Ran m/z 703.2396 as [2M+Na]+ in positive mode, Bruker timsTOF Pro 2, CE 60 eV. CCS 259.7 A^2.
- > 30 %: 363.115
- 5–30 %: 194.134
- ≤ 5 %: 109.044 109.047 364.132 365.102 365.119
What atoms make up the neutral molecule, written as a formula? C16H21FN2O3S
Formula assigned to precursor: C32H42F2N4NaO6S2+
Major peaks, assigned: 109.044 C7H6F+
Key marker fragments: 109.044 = fluorobenzyl
Which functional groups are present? sulfonamide; benzene ring; aryl fluoride
Resolved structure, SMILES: CCCCN(Cc1ccccc1F)S(=O)(=O)Cc1cc(C)on1
